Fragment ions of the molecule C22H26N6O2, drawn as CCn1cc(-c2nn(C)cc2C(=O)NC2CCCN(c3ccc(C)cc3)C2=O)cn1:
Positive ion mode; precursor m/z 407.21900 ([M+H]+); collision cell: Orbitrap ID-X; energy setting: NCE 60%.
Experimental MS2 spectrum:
203.09264 [100]
175.06135 [79]
148.05032 [37]
162.06603 [16]
134.07101 [8]
120.05544 [6]
160.11208 [3]
